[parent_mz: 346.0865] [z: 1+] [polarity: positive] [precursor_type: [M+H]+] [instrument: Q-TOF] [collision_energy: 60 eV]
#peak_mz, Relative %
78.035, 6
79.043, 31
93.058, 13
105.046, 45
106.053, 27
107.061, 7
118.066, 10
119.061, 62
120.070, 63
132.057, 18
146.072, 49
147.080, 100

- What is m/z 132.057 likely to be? C7H6N3+
- Write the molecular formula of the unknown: C16H15N3O4S
- Annotated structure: Cc1cc(S(=O)(=O)Nc2ccc3c(C)n[nH]c3c2)ccc1C(=O)O
